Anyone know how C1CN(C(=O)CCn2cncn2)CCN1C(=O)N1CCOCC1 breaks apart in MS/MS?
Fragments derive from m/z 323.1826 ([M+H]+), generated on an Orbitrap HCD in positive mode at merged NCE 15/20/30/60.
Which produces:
42.0336 | 51; 55.0175 | 264; 70.0283 | 501; 113.0705 | 73; 114.0546 | 405; 124.0502 | 180; 183.1126 | 66; 236.1140 | 148; 254.1497 | 361; 305.1721 | 24; 323.1820 | 999
